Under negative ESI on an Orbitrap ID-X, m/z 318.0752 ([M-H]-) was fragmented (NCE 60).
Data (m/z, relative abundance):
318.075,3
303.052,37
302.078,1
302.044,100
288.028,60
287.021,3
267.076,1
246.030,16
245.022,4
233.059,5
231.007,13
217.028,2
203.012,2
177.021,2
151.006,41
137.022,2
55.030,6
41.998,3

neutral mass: 319.0836
precursor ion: C14H13ClN5O2-
fragments: 303.052 C13H10ClN5O2-; 302.044 C13H9ClN5O2-; 288.028 C12H7ClN5O2-
neutral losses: CH3 (a methyl radical) to 303.052
diagnostic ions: 41.998 = cyanate
formula: C14H14ClN5O2
rdbe: 10
groups: aniline nitrogen, benzene ring, imidazole, pyrimidine, aryl chloride
smiles: Cn1c(=O)c2c(nc(Nc3cccc(Cl)c3)n2C)n(C)c1=O
name: 8-(3-chloroanilino)-1,3,7-trimethyl-3,7-dihydro-1H-purine-2,6-dione
